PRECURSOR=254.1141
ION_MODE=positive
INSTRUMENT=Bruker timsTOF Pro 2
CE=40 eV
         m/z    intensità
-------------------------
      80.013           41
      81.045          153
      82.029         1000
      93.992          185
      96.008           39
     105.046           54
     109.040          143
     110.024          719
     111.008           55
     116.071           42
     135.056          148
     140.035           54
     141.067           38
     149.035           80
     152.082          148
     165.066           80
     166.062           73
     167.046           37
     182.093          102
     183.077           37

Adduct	[M+H]+
Formula	C11H15N3O4
Rdbe	6
Groups	amide; methoxy
Smiles	COCc1nocc1C(=O)NC1CN(C(C)=O)C1
Name	N-(1-acetylazetidin-3-yl)-3-(methoxymethyl)-1,2-oxazole-4-carboxamide
